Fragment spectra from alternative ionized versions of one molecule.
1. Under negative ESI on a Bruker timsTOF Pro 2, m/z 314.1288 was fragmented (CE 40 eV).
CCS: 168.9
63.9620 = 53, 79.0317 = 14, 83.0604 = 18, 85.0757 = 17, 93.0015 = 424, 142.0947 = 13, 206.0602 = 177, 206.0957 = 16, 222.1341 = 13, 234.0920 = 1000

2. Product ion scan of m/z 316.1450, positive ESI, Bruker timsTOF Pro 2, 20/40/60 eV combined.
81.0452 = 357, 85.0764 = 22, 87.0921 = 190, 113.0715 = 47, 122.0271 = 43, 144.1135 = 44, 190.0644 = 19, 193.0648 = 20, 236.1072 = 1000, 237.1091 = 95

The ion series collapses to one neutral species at 315.1361 from 314.1288 as [M-H]-, 315.1377 from 316.1450 as [M+H]+.
Molecular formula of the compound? C12H21N5O3S
Fragment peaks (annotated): from the [M+H]+ precursor, 236.1072 C8H18N3O3S+, 144.1135 C6H14N3O+, 113.0715 C5H9N2O+, 87.0921 C4H11N2+, 81.0452 C4H5N2+
SMILES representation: CCS(=O)(=O)NCC(=O)N1CCN(Cc2cn[nH]c2)CC1
